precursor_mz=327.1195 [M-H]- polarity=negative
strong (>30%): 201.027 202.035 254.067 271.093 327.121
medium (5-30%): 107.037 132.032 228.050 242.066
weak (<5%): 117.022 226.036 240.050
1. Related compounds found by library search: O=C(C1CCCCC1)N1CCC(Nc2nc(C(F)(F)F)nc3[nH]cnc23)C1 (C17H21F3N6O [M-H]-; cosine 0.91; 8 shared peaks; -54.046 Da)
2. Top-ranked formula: C13H15F3N6O
3. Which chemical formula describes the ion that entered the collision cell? C13H14F3N6O-
4. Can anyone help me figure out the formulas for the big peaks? 271.093 C10H10F3N6-; 254.067 C10H7F3N5-; 242.066 C9H7F3N5-; 228.050 C8H5F3N5-; 226.036 C8H3F3N5-; 202.035 C6H3F3N5-; 132.032 C5H2N5-
5. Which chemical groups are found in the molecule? amide, pyrrolidine, imidazole, pyrimidine, trifluoromethyl
6. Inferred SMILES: CCC(=O)N1CCC(Nc2nc(C(F)(F)F)nc3[nH]cnc23)C1
7. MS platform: Bruker timsTOF Pro 2
8. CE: 40 eV
9. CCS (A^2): 174.5
